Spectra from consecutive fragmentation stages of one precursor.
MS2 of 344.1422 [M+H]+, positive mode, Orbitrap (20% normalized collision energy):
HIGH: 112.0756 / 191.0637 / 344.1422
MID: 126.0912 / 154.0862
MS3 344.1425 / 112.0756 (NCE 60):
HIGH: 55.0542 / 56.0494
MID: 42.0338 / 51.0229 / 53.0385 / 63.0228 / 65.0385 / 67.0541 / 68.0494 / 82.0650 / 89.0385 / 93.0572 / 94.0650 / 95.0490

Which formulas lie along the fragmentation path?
C18H22N3O2S+, minus C12H12N2OS gives C6H10NO+
FORMULA: C18H21N3O2S
SMILES: CC(=O)N1CCC(C(=O)Nc2nc(-c3ccccc3C)cs2)CC1
